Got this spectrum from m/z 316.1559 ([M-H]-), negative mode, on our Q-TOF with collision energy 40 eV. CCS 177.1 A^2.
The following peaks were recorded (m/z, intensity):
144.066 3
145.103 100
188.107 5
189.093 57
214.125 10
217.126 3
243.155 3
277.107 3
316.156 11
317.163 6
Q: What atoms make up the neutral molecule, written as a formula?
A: C18H23NO4
Q: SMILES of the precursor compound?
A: CC1(C(=O)O)CN(C(=O)c2cccc3c2CCCCC3)CCO1
Q: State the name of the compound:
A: 2-methyl-4-{6,7,8,9-tetrahydro-5H-benzo[7]annulene-1-carbonyl}morpholine-2-carboxylic acid
